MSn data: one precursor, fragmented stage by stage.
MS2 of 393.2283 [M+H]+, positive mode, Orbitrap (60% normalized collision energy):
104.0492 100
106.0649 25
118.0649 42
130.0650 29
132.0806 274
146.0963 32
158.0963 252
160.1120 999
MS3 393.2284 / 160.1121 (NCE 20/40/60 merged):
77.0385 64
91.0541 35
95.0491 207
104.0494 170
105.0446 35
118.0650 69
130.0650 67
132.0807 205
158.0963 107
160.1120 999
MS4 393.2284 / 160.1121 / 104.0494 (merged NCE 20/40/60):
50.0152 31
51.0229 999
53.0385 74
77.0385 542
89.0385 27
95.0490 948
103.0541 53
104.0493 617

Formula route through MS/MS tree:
C23H29N4O2+, minus C12H15N3O2 gives C11H14N+, minus C4H8 gives C7H6N+
Formula	C23H28N4O2
Smiles	CCn1c(CN(C)C2CCCN(c3ccccc3)C2)nc2cc(C(=O)O)ccc21
